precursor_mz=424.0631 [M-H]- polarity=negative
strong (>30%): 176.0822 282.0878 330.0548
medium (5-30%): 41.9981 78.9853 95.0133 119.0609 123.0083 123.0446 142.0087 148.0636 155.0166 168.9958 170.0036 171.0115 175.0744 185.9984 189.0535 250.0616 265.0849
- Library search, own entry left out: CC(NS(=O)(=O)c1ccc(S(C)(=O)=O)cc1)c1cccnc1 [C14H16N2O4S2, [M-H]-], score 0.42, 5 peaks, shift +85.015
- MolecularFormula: C17H19N3O6S2
- Any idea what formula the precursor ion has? C17H18N3O6S2-
- DBE: 10
- Structure, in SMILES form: COc1ccc(S(C)(=O)=O)cc1S(=O)(=O)Nc1ccc2c(c1)CN(C)C(=O)N2
- Instrument: Orbitrap ID-X
- CE: NCE 60%
